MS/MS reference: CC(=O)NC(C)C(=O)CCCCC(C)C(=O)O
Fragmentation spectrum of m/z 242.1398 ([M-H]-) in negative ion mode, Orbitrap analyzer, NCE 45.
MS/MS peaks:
+++ (>30%): 200.1286, 182.1177, 112.0401, 111.0813
